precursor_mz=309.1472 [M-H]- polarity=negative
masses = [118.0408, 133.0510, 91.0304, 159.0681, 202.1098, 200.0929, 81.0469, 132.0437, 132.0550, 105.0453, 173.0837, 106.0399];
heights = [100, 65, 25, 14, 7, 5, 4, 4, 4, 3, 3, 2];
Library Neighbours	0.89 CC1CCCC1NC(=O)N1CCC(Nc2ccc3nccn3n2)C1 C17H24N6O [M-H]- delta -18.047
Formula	C16H18N6O
Groups	amide, pyrrolidine, imidazole
Name	N-{imidazo[1,2-b]pyridazin-6-yl}-1-(2-methyl-1H-pyrrole-3-carbonyl)pyrrolidin-3-amine
Smiles	Cc1[nH]ccc1C(=O)N1CCC(Nc2ccc3nccn3n2)C1
Instrument	Bruker timsTOF Pro 2
Collision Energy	60 eV
Ccs	188.5
